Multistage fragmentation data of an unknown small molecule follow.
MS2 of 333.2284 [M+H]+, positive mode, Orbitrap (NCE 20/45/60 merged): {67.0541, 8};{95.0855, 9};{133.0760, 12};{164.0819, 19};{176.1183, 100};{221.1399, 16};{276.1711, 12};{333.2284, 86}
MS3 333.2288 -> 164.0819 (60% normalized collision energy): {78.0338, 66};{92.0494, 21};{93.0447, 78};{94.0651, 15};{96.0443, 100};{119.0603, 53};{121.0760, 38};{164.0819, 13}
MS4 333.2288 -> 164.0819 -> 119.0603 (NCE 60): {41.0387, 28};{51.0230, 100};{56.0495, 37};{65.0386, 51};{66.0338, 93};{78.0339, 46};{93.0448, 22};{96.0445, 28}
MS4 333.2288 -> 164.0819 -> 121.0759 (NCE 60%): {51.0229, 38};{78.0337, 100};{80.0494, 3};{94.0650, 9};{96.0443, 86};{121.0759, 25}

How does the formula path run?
C18H29N4O2+ -(C10H19NO)-> C8H10N3O+ -(CH3NO)-> C7H7N2+
C18H29N4O2+ -(C10H19NO)-> C8H10N3O+ -(CHNO)-> C7H9N2+
FORMULA	C18H28N4O2
SMILES	N1(C)CCN(c2cccc(C(=O)NCC3(C)CCCCO3)n2)CC1
